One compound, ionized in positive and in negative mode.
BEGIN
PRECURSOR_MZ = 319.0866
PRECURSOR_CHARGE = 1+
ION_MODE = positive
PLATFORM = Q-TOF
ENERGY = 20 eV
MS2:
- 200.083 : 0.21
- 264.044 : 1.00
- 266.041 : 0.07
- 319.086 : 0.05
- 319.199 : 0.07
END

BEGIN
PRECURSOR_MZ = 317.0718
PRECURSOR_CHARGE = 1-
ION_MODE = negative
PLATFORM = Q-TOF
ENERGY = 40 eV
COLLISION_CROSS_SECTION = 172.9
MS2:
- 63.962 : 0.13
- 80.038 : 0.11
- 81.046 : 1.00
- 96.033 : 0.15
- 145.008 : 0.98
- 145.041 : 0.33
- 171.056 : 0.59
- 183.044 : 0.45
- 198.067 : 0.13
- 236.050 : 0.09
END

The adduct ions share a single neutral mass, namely 318.0793 from 319.0866 as [M+H]+, 318.0791 from 317.0718 as [M-H]-.
Molecular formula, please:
C14H14N4O3S
MS2 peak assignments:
from the [M+H]+ precursor, 264.044 C11H10N3O3S+
Annotation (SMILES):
C#CCNC(=O)c1ccccc1NS(=O)(=O)c1cn(C)cn1
